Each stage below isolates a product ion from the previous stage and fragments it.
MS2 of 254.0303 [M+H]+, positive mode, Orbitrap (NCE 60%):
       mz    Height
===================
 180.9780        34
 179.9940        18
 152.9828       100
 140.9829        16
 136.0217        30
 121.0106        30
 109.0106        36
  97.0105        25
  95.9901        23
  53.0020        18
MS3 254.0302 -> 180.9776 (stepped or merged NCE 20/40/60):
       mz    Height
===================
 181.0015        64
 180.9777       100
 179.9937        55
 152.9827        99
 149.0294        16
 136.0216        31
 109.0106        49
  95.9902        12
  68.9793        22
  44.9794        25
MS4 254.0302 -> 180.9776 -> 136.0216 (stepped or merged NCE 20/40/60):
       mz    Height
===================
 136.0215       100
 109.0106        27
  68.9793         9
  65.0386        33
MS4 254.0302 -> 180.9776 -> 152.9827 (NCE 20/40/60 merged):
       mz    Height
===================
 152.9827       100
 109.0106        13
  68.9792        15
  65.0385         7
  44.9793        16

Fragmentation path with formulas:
C11H12NO2S2+ -(C3H7NO)-> C8H5OS2+ -(CO)-> C7H5S2+
Formula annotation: C11H11NO2S2
SMILES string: CCOC(=O)c1c(-c2cccs2)csc1N
